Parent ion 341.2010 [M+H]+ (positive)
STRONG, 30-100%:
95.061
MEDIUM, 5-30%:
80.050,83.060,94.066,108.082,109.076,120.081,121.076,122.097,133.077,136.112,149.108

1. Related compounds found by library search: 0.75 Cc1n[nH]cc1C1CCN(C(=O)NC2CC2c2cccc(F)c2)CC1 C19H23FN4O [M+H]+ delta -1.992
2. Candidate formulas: C16H28N4O2S (+1.3 ppm), C11H29ClN8S (+3.8 ppm), C13H26F2N4O4 (+4.4 ppm), C15H32O6S (+5.2 ppm), C13H32N4O2S2 (-8.7 ppm); 33 CHNOPSFCl formulas within 10 ppm
3. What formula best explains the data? C16H28N4O2S
4. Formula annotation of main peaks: 149.108 C9H13N2+; 136.112 C9H14N+; 133.077 C8H9N2+; 109.076 C6H9N2+; 108.082 C7H10N+; 95.061 C5H7N2+; 94.066 C6H8N+; 80.050 C5H6N+
5. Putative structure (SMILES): CCCS(=O)(=O)NCC1CCCN(C2CC2)C1c1ccnn1C
6. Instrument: Bruker timsTOF Pro 2
7. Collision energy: 60 eV
8. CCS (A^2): 177.6
